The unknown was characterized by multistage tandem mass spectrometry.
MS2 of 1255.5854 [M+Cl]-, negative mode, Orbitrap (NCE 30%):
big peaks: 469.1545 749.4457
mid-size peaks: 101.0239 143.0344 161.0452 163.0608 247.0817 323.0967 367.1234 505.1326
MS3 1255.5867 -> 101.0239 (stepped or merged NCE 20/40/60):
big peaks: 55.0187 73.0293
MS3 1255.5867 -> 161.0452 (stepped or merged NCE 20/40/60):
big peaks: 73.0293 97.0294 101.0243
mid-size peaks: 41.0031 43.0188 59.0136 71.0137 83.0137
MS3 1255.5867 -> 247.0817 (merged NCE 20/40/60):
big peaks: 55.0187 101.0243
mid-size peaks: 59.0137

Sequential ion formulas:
C59H96ClO26- -(C55H91ClO23)-> C4H5O3-
C59H96ClO26- -(C53H87ClO21)-> C6H9O5-
C59H96ClO26- -(C49H81ClO19)-> C10H15O7-
FORMULA: C59H96O26
SMILES: C=C(C)C1CCC2(C(=O)OC3OC(COC4OC(CO)C(OC5OC(C)C(O)C(O)C5O)C(O)C4O)C(O)C(O)C3O)CCC3(C)C(CCC4C5(C)CCC(OC6OCC(O)C(O)C6OC6OC(C)C(O)C(O)C6O)C(C)(CO)C5CCC43C)C12
NAME: Anemoside B4
MAIN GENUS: Pulsatilla
